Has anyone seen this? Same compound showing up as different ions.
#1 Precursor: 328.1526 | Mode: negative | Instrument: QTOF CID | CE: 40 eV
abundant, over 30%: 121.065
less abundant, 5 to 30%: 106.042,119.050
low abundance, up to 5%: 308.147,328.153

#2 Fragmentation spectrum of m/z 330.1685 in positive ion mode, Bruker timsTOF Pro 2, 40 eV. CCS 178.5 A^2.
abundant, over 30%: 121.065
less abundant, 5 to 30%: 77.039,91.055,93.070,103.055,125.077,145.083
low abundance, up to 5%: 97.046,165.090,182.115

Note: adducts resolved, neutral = 329.1599 from 328.1526 as [M-H]-, 329.1612 from 330.1685 as [M+H]+.
1. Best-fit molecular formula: C17H22F3NO2
2. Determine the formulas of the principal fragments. from the [M-H]- precursor, 121.065 C8H9O-, 119.050 C8H7O-, 106.042 C7H6O-
3. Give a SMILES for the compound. CC(C(=O)NCC1CCCC(C(F)(F)F)C1)c1cccc(O)c1
4. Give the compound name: 2-(3-hydroxyphenyl)-N-{[3-(trifluoromethyl)cyclohexyl]methyl}propanamide
